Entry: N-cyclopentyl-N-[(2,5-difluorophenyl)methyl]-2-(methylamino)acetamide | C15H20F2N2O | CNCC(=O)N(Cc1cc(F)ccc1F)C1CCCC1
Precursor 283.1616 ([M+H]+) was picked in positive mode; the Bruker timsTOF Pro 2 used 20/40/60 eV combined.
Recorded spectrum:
  (283.162 11)
  (212.125 100)
  (144.062 11)
  (127.036 72)
  (101.020 2)
Ion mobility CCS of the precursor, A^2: 168.9
